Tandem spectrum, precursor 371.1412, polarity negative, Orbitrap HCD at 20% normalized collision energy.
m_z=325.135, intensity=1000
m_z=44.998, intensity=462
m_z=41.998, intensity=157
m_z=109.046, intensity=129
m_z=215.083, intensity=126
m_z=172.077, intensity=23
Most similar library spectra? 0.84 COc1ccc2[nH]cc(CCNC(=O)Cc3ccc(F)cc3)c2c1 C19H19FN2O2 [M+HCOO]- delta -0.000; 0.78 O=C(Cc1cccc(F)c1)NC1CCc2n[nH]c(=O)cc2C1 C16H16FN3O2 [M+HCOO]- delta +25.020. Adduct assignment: [M+HCOO]-. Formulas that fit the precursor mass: C19H19FN2O2 (-0.2 ppm), C13H27ClN2O3S (-0.3 ppm), C10H22N4O8 (-2.4 ppm), C13H25Cl2FN4 (-3.2 ppm), C14H19F5N2O (+3.8 ppm); 22 CHNOPSFCl formulas within 5 ppm. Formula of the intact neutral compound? C19H19FN2O2. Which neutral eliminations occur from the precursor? CH2O2 (formic acid from the adduct) to 325.135. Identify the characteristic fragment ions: 41.998 = cyanate. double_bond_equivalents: 11. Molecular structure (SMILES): Fc1cccc(CC(=O)NC2CCC(=O)NC2c2ccccc2)c1.
